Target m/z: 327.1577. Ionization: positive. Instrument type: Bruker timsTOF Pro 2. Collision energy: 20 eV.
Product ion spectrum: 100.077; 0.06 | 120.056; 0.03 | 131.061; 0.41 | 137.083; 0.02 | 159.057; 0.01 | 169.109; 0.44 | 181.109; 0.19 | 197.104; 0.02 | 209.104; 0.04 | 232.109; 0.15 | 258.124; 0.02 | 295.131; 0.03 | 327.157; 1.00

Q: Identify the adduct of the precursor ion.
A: [M+H]+
Q: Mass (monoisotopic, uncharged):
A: 326.1491
Q: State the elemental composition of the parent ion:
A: C16H19N6O2+
Q: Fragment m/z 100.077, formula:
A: C5H10NO+
Q: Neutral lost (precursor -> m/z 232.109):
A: C4H5N3
Q: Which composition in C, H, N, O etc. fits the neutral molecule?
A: C16H18N6O2
Q: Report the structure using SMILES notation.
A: COC1CC(c2ncn[nH]2)N(C(=O)Cn2ncc3ccccc32)C1
